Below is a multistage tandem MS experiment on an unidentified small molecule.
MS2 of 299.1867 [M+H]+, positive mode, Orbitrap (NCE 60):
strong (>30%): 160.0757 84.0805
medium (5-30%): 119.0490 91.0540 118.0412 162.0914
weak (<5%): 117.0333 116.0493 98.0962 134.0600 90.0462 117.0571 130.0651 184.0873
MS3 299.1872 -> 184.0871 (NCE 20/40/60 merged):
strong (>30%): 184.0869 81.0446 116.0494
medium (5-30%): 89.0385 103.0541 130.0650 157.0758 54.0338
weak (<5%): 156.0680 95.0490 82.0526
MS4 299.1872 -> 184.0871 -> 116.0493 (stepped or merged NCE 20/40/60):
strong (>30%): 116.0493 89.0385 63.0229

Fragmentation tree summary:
C17H23N4O+ -(C6H13NO)-> C11H10N3+ -(C3H4N2)-> C8H6N+
- What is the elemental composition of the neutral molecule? C17H22N4O
- Give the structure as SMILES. C1CCCN1CCNC(=O)c1cccc(Cn2ccnc2)c1
